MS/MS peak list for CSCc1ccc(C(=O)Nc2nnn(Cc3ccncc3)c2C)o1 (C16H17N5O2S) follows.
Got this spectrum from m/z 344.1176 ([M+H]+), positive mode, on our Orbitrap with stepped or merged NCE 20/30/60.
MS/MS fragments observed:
52.0306 [17] = C4H4+
65.0383 [16] = C5H5+
92.0492 [40] = C6H6N+
94.0650 [34] = C6H8N+
108.0203 [47]
145.0760 [38]
155.0160 [100] = C7H7O2S+
199.0867 [20]
223.0538 [21]
240.1133 [22]
296.1145 [24] = C15H14N5O2+
344.1174 [16] = C16H18N5O2S+
